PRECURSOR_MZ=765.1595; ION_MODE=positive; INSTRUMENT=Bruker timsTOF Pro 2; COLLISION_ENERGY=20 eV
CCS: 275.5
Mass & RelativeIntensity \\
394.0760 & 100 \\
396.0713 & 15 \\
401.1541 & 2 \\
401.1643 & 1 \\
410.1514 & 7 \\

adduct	[2M+Na]+
formula	C16H21NO5S2
